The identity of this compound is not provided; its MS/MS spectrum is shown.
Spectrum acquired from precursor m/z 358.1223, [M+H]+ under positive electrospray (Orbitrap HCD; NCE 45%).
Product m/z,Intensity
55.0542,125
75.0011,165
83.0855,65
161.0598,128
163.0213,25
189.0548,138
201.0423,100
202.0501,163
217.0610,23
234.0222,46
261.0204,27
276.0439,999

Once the [M+H]+ adduct is accounted for, M = 358.1223 - 1.0073 = 357.1150 Da.
Filtering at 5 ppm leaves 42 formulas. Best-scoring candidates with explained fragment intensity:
C10H21ClFN7O2S +0.1 ppm, 91%
C9H21FN7O3PS +0.6 ppm, 97%
C18H19N3O3S +0.9 ppm, 100%
C16H21F2N3S2 +1.5 ppm, 91%
C18H19N3O3S (+0.9 ppm, RDBE 11) gives the best fit to the product ions.
Fragment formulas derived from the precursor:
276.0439 C12H10N3O3S+, loss of C6H10
83.0855 C6H11+, loss of C12H9N3O3S
55.0542 C4H7+, loss of C14H13N3O3S
Substructure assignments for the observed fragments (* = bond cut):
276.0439 *Nc1nnc(-c2cc3cc(OC)ccc3oc2=O)s1
83.0855 *C1CCCCC1
Identified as COc1ccc2oc(=O)c(-c3nnc(NC4CCCCC4)s3)cc2c1 (molecular formula C18H19N3O3S).
